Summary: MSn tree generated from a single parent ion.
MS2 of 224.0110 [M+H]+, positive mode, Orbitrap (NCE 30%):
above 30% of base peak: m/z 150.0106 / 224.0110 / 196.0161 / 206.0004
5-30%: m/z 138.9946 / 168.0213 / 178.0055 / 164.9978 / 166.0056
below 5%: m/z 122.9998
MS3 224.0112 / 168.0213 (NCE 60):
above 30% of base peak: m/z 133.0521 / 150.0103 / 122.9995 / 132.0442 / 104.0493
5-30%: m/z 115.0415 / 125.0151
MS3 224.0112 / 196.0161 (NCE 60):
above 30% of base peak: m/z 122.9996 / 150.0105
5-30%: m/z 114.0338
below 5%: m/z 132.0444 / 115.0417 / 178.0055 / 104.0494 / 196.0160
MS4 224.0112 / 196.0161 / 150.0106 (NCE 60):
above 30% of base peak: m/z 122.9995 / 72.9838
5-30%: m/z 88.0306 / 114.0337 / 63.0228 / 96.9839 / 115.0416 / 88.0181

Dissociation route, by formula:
C10H7ClNO3+, minus C2O2 gives C8H7ClNO+
C10H7ClNO3+, minus CO gives C9H7ClNO2+, minus CH2O2 gives C8H5ClN+
Formula	C10H6ClNO3
Smiles	O=C(O)c1ncoc1-c1ccccc1Cl
